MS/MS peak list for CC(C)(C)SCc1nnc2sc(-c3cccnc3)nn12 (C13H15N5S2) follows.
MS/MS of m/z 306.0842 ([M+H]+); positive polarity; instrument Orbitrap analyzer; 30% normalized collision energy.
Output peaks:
- +++ (30-100%): 250.022
- ++ (5-30%): 216.034 83.990 57.070
- + (0-5%): 306.085 217.042
